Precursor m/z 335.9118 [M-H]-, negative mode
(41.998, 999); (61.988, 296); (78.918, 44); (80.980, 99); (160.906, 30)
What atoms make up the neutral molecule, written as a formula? C8H8BrN3O3S2
Indicative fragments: 78.918 = bromide
Which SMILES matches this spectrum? Cc1noc(CNS(=O)(=O)c2ccc(Br)s2)n1
Which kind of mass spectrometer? Orbitrap ID-X
Which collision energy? NCE 60%
